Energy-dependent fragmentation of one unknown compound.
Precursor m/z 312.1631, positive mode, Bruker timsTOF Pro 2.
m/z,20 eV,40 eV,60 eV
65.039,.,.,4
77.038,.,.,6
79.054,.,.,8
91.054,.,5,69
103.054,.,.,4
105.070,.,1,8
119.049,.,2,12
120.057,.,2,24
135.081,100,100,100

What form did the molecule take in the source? [M+H]+
Q: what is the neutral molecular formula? C16H25NO3S
Can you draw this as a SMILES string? COc1ccc(CN2CCC(C)(C)S(=O)(=O)CC2)cc1C
